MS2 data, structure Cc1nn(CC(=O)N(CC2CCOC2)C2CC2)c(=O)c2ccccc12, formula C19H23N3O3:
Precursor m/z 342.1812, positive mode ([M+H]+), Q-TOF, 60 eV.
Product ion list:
• 173.0714 — 100 C10H9N2O+
• 146.0605 — 92
• 145.0525 — 43
• 155.0610 — 35 C10H7N2+
• 116.0497 — 23 C8H6N+
• 130.0292 — 21 C8H4NO+
• 144.0450 — 17 C9H6NO+
• 103.0545 — 14
Collision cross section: 179.0
